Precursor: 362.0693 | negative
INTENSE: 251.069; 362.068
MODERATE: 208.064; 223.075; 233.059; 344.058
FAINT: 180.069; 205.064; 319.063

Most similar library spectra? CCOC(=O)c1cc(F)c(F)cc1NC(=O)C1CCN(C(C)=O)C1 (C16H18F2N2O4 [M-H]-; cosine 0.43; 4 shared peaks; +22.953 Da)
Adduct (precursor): [M-H]-
neutral_monoisotopic_mass: 363.0775
Which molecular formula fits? C20H14ClN3O2
Class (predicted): Benzimidazoles / Phenylbenzimidazoles
Structural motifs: amide; benzene ring; imidazole; aryl chloride
Structure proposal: NC(=O)c1ccc2nc(-c3ccc(Oc4ccc(Cl)cc4)cc3)[nH]c2c1
Instrument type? Orbitrap ID-X
Which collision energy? merged NCE 20/60
